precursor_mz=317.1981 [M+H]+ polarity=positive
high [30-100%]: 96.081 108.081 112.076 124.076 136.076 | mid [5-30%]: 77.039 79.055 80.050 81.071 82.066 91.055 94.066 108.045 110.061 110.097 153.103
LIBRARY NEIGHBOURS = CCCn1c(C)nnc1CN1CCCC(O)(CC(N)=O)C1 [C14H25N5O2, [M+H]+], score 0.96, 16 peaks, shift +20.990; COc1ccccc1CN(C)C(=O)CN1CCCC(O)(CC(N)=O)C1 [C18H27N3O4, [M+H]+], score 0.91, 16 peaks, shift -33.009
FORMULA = C17H24N4O2
SMILES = c1cccc2nc(CCN3CCCC(O)(CC(N)=O)C3)n(C)c12
INSTRUMENT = Bruker timsTOF Pro 2
COLLISION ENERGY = 60 eV
